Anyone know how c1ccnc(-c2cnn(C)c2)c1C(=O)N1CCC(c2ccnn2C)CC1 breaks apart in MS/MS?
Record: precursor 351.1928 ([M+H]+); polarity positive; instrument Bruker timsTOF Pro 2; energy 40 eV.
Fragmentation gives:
high (over 30%):
158.072 186.067
mid (5 to 30%):
159.056 188.083
low (up to 5%):
131.062 133.040 145.040
